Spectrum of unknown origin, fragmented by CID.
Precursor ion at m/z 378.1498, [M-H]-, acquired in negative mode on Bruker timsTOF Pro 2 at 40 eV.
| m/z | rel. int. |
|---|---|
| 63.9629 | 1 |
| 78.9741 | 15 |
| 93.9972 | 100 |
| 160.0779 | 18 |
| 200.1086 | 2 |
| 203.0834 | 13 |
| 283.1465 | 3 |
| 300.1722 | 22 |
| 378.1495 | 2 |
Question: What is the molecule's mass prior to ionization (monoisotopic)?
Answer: 379.1566
Question: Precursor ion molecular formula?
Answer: C18H24N3O4S-
Question: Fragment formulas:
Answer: 300.1722 C17H22N3O2-, 203.0834 C11H11N2O2-, 160.0779 C10H10NO-, 93.9972 CH4NO2S-, 78.9741 HNO2S-
Question: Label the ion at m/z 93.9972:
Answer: CH4NO2S-
Question: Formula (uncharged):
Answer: C18H25N3O4S
Question: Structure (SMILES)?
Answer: CS(=O)(=O)NC1CCCCC1NC(=O)c1ccc(C(=O)NC2CC2)cc1
